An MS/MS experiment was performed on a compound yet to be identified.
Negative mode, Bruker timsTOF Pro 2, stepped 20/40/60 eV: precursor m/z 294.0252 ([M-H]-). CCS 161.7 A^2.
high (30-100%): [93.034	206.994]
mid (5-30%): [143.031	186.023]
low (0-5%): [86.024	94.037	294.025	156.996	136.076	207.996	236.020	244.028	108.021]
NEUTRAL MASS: 295.0326
PRECURSOR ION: C10H10F2NO5S-
FRAGMENTS: 206.994 C7H5F2O3S-; 186.023 C7H8NO3S-; 143.031 C7H5F2O-; 93.034 C6H5O-; 86.024 C3H4NO2-
FORMULA: C10H11F2NO5S
RDBE: 5
GROUPS: carboxylic acid, sulfonamide, benzene ring
SMILES: CN(CC(=O)O)S(=O)(=O)c1ccccc1OC(F)F
